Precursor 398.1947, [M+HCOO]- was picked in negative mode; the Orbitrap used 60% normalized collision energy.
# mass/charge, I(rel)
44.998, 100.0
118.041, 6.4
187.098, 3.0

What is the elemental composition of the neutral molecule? C18H23N7O
Note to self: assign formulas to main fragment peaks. 118.041 C6H4N3-
